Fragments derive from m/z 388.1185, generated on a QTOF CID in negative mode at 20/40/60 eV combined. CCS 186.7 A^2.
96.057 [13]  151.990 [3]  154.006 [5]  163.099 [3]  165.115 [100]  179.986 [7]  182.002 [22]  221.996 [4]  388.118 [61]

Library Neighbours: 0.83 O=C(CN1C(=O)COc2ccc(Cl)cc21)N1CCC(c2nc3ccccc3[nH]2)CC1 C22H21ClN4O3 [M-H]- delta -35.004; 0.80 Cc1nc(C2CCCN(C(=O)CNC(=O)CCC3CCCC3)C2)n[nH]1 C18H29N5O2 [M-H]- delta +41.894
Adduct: [M-H]-
Formula: C18H20ClN5O3
Fragments: 182.002 C8H5ClNO2-; 165.115 C8H13N4-; 96.057 C4H6N3-
Smiles: Cc1nc(C2CCCN(C(=O)CN3C(=O)COc4ccc(Cl)cc43)C2)n[nH]1
